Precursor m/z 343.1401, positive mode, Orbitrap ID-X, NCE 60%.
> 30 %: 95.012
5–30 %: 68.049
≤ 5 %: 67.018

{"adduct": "[M+H]+", "formula": "C17H18N4O4", "smiles": "C1CN(C(=O)c2cc(=O)[nH]c(C3CC3)n2)CCN1C(=O)c1ccoc1"}
